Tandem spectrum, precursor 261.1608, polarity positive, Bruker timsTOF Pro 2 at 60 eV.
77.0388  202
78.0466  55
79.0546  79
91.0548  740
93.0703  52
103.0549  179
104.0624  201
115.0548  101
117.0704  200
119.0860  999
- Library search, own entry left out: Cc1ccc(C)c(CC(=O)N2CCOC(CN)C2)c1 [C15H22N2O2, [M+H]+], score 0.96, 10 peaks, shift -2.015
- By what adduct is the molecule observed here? [M+H]+
- What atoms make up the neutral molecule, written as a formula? C15H20N2O2
- Structure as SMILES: Cc1ccc(CCC(=O)N2CCNC(=O)C2)c(C)c1
- So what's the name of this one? 4-[3-(2,4-dimethylphenyl)propanoyl]piperazin-2-one
